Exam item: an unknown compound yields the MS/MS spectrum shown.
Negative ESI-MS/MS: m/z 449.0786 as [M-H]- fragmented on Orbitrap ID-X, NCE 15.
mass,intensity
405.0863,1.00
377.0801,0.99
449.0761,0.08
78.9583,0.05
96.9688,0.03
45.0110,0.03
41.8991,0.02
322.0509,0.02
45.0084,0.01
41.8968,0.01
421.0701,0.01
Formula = C17H16FN6O6P
Groups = phosphate; carbamate; benzene ring; pyridine; aryl fluoride
Name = Tedizolid phosphate
Smiles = c1(F)cc(N2CC(COP(=O)(O)O)OC2=O)ccc1-c1ccc(-c2nnn(C)n2)nc1
